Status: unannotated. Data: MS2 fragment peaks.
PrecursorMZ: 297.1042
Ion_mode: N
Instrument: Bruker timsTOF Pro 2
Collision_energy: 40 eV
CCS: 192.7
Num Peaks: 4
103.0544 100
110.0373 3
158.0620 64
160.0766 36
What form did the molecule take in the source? [M-H]-. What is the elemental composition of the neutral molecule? C17H15FN2O2. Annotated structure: CN1CC(C(=O)Nc2ccc(F)cc2)c2ccccc2C1=O. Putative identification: N-(4-fluorophenyl)-2-methyl-1-oxo-1,2,3,4-tetrahydroisoquinoline-4-carboxamide.
